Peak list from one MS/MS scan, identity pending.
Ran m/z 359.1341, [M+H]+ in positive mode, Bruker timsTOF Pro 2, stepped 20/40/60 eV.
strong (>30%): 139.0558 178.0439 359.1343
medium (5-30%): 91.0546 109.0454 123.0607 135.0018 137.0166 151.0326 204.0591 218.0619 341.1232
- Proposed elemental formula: C18H19FN4OS
- Top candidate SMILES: c1nc(N2CCN(Cc3cc(CO)ccc3F)CC2)c2ccsc2n1
